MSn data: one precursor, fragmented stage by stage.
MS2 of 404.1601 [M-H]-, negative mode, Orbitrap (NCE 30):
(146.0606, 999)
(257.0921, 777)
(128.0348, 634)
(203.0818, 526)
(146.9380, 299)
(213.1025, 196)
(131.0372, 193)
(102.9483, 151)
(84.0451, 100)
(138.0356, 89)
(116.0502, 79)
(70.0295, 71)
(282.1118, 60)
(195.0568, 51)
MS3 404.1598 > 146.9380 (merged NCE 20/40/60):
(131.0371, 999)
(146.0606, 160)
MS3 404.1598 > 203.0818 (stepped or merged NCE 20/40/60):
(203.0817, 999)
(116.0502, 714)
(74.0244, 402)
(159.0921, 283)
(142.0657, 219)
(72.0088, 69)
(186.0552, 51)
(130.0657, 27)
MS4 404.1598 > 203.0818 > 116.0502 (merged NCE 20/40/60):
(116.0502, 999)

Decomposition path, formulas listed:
C23H22N3O4- -(C12H11NO2)-> C11H11N2O2- -(C3H5NO2)-> C8H6N-
- what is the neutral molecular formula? C23H23N3O4
- Report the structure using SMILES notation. C(Cn1ccc2cc(OC)ccc21)C(=O)NC(Cc1c[nH]c2ccccc12)C(=O)O
